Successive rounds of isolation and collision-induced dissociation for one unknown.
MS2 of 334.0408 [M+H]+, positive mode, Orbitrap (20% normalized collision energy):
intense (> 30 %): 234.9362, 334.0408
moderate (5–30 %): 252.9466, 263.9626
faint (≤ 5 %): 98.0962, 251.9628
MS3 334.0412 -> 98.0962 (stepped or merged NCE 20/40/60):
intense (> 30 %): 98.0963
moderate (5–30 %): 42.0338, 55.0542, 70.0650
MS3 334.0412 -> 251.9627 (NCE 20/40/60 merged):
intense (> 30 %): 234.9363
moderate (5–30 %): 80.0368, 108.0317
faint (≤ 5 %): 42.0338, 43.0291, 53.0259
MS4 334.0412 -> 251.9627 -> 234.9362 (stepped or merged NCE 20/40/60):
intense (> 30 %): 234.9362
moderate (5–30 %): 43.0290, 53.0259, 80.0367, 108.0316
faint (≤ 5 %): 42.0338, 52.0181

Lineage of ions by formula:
C11H17IN3O+ -(C5H5IN2O)-> C6H12N+
C11H17IN3O+ -(C6H10)-> C5H7IN3O+ -(H3N)-> C5H4IN2O+
FORMULA: C11H16IN3O
NAME: (4-iodo-1-methyl-1H-pyrazol-3-yl)(2-methylpiperidin-1-yl)methanone
SMILES: CC1CCCCN1C(=O)c1nn(C)cc1I
